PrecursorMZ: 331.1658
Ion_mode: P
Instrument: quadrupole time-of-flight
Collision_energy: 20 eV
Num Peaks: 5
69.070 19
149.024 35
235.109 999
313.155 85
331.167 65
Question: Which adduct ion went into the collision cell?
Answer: [M+H]+
Question: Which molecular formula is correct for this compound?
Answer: C18H22N2O4
Question: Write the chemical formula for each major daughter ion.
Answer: 313.155 C18H21N2O3+, 235.109 C12H15N2O3+, 149.024 C8H5O3+
Question: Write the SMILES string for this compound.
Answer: O=C(O)c1cccc(C(=O)N2CCN(C(=O)C3CCCC3)CC2)c1
Question: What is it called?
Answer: 3-(4-cyclopentanecarbonylpiperazine-1-carbonyl)benzoic acid
